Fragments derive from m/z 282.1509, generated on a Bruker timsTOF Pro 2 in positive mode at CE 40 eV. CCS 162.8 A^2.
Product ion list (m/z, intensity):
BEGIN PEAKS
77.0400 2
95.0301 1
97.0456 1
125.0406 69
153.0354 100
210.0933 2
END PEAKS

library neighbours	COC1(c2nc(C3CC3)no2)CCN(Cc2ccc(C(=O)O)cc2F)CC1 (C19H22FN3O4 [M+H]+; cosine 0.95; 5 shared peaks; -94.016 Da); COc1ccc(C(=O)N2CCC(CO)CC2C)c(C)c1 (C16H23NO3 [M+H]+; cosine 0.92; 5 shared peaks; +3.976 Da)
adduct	[M+H]+
formula	C15H20FNO3
fragments	153.0354 C8H6FO2+, 125.0406 C7H6FO+
rdbe	6
smiles	CCN(Cc1ccc(C(=O)O)cc1F)CC1CCOC1
